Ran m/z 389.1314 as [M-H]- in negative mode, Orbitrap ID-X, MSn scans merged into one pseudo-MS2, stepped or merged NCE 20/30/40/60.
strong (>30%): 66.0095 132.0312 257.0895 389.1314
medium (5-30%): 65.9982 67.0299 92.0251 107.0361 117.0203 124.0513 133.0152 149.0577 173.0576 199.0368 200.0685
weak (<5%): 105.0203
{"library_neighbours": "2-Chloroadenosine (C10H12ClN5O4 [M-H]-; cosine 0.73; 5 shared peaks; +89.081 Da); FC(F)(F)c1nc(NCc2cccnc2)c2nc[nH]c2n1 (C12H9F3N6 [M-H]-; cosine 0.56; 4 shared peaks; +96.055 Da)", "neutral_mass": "390.1400", "candidate_formulas": "C17H25Cl2FN4O (-0.7 ppm), C15H18N8O5 (-3.4 ppm), C15H23F5N2O2S (-3.5 ppm); 72 CHNOPSFCl formulas within 5 ppm", "formula": "C15H18N8O5", "precursor_ion": "C15H17N8O5-", "smiles": "C1(n2cnc3c(N)nc(-n4cc(C(=O)NC)cn4)nc32)OC(CO)C(O)C1O", "name": "Regadenoson"}
